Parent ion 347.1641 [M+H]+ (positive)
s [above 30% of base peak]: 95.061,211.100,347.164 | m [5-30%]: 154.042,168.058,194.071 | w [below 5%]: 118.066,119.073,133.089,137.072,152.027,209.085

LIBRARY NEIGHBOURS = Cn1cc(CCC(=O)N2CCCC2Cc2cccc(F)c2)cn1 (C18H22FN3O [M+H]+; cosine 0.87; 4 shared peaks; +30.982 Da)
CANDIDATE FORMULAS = C18H23ClN4O (+2.3 ppm), C13H28FO7P (+3.3 ppm), C10H27ClN6O3S (+4.1 ppm), C17H24F2O5 (-6.8 ppm), C20H26O3S (-9.9 ppm); 63 CHNOPSFCl formulas within 10 ppm
FORMULA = C18H23ClN4O
PRECURSOR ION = C18H24ClN4O+
SMILES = Cn1cc(CCC(=O)N2CCN(c3cccc(Cl)c3)CC2C)cn1
INSTRUMENT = Bruker timsTOF Pro 2
COLLISION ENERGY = stepped 20/40/60 eV
CCS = 173.2
